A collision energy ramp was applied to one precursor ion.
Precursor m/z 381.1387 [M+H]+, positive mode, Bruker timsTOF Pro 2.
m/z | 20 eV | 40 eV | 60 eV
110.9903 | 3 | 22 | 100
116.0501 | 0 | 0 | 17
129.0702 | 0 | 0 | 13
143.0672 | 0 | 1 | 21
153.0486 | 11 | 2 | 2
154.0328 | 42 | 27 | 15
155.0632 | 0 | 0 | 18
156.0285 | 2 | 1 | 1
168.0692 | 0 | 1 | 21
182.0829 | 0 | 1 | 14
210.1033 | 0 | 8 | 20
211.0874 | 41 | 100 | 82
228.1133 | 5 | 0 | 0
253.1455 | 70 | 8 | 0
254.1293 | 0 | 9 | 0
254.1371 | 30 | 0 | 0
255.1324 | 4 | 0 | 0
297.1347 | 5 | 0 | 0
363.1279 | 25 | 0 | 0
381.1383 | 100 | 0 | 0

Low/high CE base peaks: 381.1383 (C20H21N4O2S+) / 110.9903 (C5H3OS+).
- Fragmentation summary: 363.1279 C20H19N4OS+, 253.1455 C15H17N4+, 211.0874 C13H11N2O+, 210.1033 C13H12N3+, 168.0692 C11H8N2+, 155.0632 C7H11N2S+, 154.0328 C7H8NOS+, 153.0486 C7H9N2S+
- What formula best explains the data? C20H20N4O2S
- Please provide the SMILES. O=C(NCCNC(=O)c1cc(C2CC2)nn1-c1ccccc1)c1cccs1
